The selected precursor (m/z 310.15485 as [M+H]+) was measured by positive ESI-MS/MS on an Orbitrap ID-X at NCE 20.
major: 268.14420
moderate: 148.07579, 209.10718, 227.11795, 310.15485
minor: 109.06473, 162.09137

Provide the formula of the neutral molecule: C18H19N3O2
Please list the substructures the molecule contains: amide; benzene ring
Structure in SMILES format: O=C(C)N(C(C)=O)c1ccc(N=Nc2ccccc2C)cc1C
Which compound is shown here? Diacetazotol
